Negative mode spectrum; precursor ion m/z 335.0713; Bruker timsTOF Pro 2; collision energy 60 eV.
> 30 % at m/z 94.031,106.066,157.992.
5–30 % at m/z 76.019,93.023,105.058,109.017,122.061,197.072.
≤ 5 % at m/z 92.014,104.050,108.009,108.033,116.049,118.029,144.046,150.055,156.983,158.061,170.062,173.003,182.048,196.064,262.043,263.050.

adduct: [M-H]-
formula: C15H16N2O5S
smiles: CCOc1ccc(S(=O)(=O)Nc2ccc(C)c(C(=O)O)c2)cn1
